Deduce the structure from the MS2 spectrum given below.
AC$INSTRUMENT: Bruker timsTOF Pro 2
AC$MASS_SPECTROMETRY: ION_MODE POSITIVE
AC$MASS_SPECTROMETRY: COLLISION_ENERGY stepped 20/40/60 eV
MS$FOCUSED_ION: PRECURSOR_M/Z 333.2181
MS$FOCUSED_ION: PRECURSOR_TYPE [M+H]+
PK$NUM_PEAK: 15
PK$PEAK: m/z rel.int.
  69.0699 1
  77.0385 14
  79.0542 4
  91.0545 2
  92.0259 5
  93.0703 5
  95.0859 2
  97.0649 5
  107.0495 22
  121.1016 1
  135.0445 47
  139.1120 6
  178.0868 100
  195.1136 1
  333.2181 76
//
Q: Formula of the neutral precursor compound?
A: C19H28N2O3
Q: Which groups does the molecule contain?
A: amide, methoxy, secondary amine, benzene ring
Q: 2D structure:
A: COc1cccc(C(=O)NCCNC2C3CCCOC3C2(C)C)c1
